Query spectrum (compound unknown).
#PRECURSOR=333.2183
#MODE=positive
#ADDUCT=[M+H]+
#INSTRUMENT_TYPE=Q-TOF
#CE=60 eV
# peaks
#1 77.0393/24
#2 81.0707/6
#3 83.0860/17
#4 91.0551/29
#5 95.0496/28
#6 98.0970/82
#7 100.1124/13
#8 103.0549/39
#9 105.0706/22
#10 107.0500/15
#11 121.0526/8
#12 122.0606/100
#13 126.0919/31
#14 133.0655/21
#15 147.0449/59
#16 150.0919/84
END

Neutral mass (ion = [M+H]+): 333.2183 - 1.0073 = 332.2110 Da.
Candidates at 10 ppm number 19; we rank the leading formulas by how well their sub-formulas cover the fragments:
C19H28N2O3 +3.1 ppm, 100%
C12H28N8OS +1.0 ppm, 90%
C13H29N6O2P +6.2 ppm, 79%
C19H28N2O3 (+3.1 ppm, RDBE 7) gives the best fit to the product ions.
Taking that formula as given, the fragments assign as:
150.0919 C9H12NO+, loss of C10H17NO2
147.0449 C9H7O2+, loss of C10H22N2O
126.0919 C7H12NO+, loss of C12H17NO2
122.0606 C7H8NO+, loss of C12H21NO2
103.0549 C8H7+, loss of C11H22N2O3
98.0970 C6H12N+, loss of C13H17NO3
95.0496 C6H7O+, loss of C13H22N2O2
91.0551 C7H7+, loss of C12H22N2O3; benzyl/tropylium
77.0393 C6H5+, loss of C13H24N2O3; phenyl
Fragments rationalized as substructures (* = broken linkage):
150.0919 *NC(*)c1ccccc1OCC
126.0919 *C(=O)N1CCCCC1C
122.0606 *CC(=O)N1CCCCC1*
98.0970 *N1CCCCC1C
Answer: N-[1-(2-ethoxyphenyl)-3-(2-methylpiperidin-1-yl)-3-oxopropyl]acetamide; C19H28N2O3; CCOc1ccccc1C(CC(=O)N1CCCCC1C)NC(C)=O
